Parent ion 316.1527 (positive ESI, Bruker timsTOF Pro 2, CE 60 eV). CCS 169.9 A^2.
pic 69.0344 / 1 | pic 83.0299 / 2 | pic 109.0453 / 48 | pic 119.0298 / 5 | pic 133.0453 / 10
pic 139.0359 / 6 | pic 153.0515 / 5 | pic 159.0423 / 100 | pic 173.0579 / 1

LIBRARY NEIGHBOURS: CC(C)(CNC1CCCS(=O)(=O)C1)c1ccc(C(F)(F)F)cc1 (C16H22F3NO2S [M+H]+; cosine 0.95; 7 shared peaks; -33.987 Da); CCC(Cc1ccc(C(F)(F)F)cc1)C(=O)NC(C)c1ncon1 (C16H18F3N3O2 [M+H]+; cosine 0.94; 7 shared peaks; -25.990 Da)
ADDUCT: [M+H]+
NEUTRAL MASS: 315.1446
FORMULA: C16H20F3NO2
NAME: N-{2-methyl-2-[4-(trifluoromethyl)phenyl]propyl}oxolane-3-carboxamide
SMILES: CC(C)(CNC(=O)C1CCOC1)c1ccc(C(F)(F)F)cc1
